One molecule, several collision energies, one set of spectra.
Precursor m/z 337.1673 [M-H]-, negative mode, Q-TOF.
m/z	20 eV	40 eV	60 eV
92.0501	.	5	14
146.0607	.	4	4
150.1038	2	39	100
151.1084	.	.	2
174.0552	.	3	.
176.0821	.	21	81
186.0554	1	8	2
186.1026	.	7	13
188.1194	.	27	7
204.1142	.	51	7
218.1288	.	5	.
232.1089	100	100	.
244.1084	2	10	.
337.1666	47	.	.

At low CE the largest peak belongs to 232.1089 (C12H14N3O2-); by high CE, 150.1038 (C8H12N3-) is largest.
{"fragments": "232.1089 C12H14N3O2-, 204.1142 C11H14N3O-, 188.1194 C11H14N3-, 186.1026 C11H12N3-, 176.0821 C9H10N3O-, 150.1038 C8H12N3-, 92.0501 C6H6N-", "formula": "C19H22N4O2", "smiles": "O=C(Nc1cc(C2CCCC2)[nH]n1)C1CC(=O)N(c2ccccc2)C1"}
